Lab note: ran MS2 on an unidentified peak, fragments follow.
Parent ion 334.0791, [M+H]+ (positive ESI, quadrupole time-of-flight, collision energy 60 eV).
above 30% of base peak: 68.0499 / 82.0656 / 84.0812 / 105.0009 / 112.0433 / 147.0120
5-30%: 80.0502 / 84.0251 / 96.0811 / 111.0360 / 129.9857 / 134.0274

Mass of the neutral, [M+H]+ basis: 334.0791 - 1.0073 = 333.0718 Da
Accurate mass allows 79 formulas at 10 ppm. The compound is C13H17ClFN3O2S (+1.3 ppm, 6 rings plus double bonds).
Going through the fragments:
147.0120 C5H5ClFN2+, loss of C8H13NO2S
134.0274 C4H8NO2S+, loss of C9H10ClFN2
129.9857 C5H2ClFN+, loss of C8H16N2O2S
111.0360 C5H4FN2+, loss of C8H14ClNO2S
105.0009 C3H5O2S+, loss of C10H13ClFN3
84.0812 C5H10N+, loss of C8H8ClFN2O2S; tetrahydropyridinium (piperidine type)
82.0656 C5H8N+, loss of C8H10ClFN2O2S
68.0499 C4H6N+, loss of C9H12ClFN2O2S
Substructure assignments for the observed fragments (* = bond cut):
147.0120 *Nc1ncc(Cl)cc1F
129.9857 *c1ncc(Cl)cc1F
111.0360 *Nc1ncc(*)cc1F
105.0009 *S(=O)(=O)C1CC1
The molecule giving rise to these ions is O=S(=O)(C1CC1)N1CCC(Nc2ncc(Cl)cc2F)CC1 (C13H17ClFN3O2S).
Other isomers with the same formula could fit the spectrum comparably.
